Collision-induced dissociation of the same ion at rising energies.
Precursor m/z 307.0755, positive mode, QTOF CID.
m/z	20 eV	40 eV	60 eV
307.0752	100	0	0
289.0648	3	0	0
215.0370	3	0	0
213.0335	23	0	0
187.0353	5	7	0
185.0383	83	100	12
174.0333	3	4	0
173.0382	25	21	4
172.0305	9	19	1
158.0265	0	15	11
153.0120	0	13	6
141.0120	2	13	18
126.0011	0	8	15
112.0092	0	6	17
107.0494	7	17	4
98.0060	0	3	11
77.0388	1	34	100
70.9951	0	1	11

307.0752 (C14H15N2O4S+) dominates at low energy and 77.0388 (C6H5+) at high energy.
Precursor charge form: [M+H]+
Q: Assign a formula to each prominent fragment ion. 213.0335 C8H9N2O3S+, 185.0383 C7H9N2O2S+, 173.0382 C6H9N2O2S+, 158.0265 C6H8NO2S+, 153.0120 C6H5N2OS+, 141.0120 C5H5N2OS+, 126.0011 C5H4NOS+, 112.0092 C4H4N2S+
Predicted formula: C14H14N2O4S
Compound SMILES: COC(=O)c1sc(NC(=O)COc2ccccc2)nc1C
